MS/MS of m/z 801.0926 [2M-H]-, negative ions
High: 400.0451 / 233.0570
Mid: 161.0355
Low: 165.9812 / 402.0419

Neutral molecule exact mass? 401.0504. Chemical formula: C18H15N3O4S2. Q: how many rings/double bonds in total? 13. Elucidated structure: O=C(O)CCNC(=O)c1ccc(NC(=O)c2cnc(-c3ccsc3)s2)cc1. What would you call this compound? 3-({4-[2-(thiophen-3-yl)-1,3-thiazole-5-amido]phenyl}formamido)propanoic acid. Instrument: Bruker timsTOF Pro 2. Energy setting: stepped 20/40/60 eV. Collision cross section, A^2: 282.6.
